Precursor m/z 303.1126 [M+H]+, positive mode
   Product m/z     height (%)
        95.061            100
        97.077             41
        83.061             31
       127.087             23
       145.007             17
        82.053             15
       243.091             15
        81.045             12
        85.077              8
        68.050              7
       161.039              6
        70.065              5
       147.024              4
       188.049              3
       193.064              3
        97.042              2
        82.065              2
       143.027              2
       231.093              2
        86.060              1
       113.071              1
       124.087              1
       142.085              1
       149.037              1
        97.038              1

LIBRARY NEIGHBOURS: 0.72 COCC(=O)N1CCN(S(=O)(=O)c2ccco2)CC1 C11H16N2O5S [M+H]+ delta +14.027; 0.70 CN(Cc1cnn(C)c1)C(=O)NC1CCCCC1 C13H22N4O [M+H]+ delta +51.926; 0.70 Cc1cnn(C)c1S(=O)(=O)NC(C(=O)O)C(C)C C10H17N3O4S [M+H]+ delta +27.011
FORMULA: C11H18N4O4S
SMILES: COCC(=O)N1CCN(S(=O)(=O)c2cn(C)cn2)CC1
INSTRUMENT: Bruker timsTOF Pro 2
COLLISION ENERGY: 40 eV
CCS: 158.3
